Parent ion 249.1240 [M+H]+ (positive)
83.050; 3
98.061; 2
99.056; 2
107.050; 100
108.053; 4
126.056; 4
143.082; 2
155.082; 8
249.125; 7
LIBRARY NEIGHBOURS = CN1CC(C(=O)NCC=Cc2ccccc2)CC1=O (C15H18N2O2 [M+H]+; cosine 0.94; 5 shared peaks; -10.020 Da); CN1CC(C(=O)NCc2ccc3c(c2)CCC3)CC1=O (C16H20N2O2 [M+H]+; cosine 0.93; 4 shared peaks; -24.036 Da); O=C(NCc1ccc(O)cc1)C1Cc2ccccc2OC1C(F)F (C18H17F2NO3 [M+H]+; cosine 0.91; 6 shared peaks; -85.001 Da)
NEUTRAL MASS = 248.1161
FORMULA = C13H16N2O3
SMILES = C1(C)NC(=O)N(Cc2cccc(O)c2)C(=O)C1C
INSTRUMENT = Bruker timsTOF Pro 2
COLLISION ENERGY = 20 eV
CCS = 154.0
